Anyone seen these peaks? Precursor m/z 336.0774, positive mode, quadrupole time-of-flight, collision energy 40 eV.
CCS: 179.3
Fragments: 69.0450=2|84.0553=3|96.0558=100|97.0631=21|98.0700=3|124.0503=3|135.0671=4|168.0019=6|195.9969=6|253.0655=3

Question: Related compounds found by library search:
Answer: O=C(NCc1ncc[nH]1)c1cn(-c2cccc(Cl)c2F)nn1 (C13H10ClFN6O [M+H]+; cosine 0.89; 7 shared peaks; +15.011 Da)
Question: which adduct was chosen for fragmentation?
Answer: [M+H]+
Question: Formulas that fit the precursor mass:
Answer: C14H9N9S (-0.1 ppm), C13H11ClFN7O (+1.1 ppm), C11H15FN3O6P (+5.6 ppm); 89 CHNOPSFCl formulas within 10 ppm
Question: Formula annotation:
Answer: C13H11ClFN7O
Question: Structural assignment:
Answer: Cn1ncnc1CNC(=O)c1cn(-c2cccc(Cl)c2F)nn1
